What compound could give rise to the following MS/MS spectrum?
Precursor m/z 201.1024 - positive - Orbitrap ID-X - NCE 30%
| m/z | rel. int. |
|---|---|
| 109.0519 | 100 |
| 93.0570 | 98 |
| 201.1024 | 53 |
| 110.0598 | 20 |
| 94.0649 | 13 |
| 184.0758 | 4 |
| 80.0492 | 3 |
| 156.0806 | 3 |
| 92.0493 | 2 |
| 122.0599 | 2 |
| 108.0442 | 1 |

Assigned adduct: [M+H]+. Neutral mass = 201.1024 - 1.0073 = 200.0951 Da.
Got 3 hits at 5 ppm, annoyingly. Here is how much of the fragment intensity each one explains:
C4H14ClFN6 -0.6 ppm, 50%
C12H12N2O +0.8 ppm, 100%
C9H13FN2O2 -4.9 ppm, 99%
The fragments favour C12H12N2O (+0.8 ppm; RDBE 8).
My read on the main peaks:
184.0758 C12H10NO+, loss of ammonia (H3N)
110.0598 C6H8NO+, loss of C6H5N
109.0519 C6H7NO+, loss of C6H6N
94.0649 C6H8N+, loss of C6H5NO
93.0570 C6H7N+, loss of C6H6NO
80.0492 C5H6N+, loss of C7H7NO
Product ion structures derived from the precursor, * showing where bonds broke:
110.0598 *Nc1ccccc1O
109.0519 *Nc1ccccc1O
94.0649 *Cc1ccccn1
93.0570 *Cc1ccccn1
The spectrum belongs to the C12H12N2O compound Oc1ccccc1NCc1ccccn1.
